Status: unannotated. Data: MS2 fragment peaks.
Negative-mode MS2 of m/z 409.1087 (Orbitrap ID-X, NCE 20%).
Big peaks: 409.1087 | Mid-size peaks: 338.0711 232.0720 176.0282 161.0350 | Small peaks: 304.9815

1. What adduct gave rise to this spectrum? [M-H]-
2. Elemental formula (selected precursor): C19H17N6O3S-
3. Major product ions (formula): 232.0720 C11H10N3O3-, 176.0282 C8H6N3S-, 161.0350 C8H5N2O2-
4. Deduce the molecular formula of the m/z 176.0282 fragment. C8H6N3S-
5. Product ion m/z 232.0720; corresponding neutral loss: C8H7N3S
6. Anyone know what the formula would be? C19H18N6O3S
7. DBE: 14
8. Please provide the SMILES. NC(=O)CCNC(=O)c1ccc(NC(=O)c2csc(Nc3ccccn3)n2)cc1
